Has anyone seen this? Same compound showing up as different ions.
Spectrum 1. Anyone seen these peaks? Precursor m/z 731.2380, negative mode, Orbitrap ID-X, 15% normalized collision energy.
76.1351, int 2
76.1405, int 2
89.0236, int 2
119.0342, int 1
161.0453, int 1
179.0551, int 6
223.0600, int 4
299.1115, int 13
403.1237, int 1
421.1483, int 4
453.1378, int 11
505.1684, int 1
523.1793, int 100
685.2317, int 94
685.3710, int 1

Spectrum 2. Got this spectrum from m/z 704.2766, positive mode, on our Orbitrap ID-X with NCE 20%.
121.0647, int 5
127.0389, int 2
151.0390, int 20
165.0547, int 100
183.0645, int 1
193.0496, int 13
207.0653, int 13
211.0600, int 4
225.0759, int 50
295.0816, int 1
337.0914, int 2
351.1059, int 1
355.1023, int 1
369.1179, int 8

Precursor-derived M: 686.2398 from 731.2380 as [M+HCOO]-; 686.2428 from 704.2766 as [M+NH4]+.
1. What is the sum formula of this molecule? C31H42O17
2. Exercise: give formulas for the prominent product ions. from the [M+HCOO]- precursor, 685.2317 C31H41O17-, 523.1793 C25H31O12-, 453.1378 C21H25O11-, 299.1115 C14H19O7-, 179.0551 C6H11O6-
3. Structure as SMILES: CC=C1C(OC2OC(CO)C(O)C(O)C2O)OC=C(C(=O)OC)C1CC(=O)OCC1OC(OCCc2ccc(O)cc2)C(O)C(O)C1O
4. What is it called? Nuezhenide
